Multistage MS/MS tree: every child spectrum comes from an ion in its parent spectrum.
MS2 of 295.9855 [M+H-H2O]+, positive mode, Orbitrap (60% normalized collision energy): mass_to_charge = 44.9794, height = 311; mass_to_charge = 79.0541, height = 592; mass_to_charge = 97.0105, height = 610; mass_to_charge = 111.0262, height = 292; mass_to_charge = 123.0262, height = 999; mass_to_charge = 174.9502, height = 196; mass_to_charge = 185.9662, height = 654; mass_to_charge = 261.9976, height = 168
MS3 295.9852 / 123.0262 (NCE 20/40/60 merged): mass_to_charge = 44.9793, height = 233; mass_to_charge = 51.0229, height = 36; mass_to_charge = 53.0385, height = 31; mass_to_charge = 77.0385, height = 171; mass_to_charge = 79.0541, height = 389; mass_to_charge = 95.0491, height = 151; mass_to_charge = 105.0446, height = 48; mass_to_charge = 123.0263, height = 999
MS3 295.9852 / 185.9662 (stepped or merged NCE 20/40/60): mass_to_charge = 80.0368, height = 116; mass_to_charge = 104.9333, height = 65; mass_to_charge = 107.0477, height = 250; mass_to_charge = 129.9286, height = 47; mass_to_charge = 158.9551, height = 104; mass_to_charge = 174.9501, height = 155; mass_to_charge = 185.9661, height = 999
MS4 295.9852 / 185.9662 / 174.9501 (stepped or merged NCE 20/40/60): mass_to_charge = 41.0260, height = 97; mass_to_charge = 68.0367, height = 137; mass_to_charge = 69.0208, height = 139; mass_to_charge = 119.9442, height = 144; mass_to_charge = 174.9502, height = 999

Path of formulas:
C11H11BrN3S+, minus C4H4BrN3 gives C7H7S+
C11H11BrN3S+, minus C6H6S gives C5H5BrN3+
Formula	C11H12BrN3OS
Smiles	Cc1ccsc1C(O)CNc1ncc(Br)cn1
